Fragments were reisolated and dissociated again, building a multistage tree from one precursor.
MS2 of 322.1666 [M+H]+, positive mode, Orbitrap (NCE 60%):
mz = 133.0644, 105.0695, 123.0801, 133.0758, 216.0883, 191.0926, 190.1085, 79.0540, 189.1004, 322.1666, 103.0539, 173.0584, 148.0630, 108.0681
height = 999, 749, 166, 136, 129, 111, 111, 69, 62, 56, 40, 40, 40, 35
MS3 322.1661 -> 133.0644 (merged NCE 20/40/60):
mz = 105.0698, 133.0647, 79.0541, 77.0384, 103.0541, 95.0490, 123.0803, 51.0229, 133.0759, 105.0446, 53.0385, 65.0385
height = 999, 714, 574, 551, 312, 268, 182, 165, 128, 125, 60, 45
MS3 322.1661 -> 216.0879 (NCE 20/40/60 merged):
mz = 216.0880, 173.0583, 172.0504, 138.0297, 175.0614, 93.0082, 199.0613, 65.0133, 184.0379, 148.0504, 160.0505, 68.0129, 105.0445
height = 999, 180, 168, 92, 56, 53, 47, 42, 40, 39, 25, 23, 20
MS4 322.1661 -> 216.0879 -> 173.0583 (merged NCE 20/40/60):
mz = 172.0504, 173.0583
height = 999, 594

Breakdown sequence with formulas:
C18H20N5O+ -(C9H11N5)-> C9H9O+
C18H20N5O+ -(C8H10)-> C10H10N5O+ -(CH3N2)-> C9H7N3O+
1. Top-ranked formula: C18H19N5O
2. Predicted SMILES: Cc1ccc(C)c(C(=O)Nc2cnc(-n3nc(C)cc3C)nc2)c1
